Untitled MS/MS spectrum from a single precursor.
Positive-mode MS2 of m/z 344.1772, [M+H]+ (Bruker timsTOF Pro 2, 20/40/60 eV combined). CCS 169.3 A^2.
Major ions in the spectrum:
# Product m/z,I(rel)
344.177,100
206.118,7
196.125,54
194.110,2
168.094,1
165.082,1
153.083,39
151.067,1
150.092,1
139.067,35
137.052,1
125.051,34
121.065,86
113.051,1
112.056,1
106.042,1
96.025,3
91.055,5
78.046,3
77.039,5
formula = C19H22FN3O2
name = 1-[4-(3-fluoropyridin-2-yl)-1,4-diazepan-1-yl]-2-(4-methoxyphenyl)ethan-1-one
smiles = COc1ccc(CC(=O)N2CCCN(c3ncccc3F)CC2)cc1
